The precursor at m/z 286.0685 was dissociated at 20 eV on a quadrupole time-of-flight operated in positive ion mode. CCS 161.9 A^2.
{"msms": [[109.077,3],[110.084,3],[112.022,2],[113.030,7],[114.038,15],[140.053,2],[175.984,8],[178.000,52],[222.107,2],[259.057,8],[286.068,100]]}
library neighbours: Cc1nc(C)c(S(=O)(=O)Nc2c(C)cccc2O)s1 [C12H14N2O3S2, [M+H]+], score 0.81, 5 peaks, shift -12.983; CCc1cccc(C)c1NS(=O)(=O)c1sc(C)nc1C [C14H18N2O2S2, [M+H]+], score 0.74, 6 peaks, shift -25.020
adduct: [M+H]+
neutral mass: 285.0606
formula: C11H15N3O2S2
precursor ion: C11H16N3O2S2+
rdbe: 6
smiles: c1nc(CC)sc1S(=O)(=O)NC1(C#N)CC1(C)C
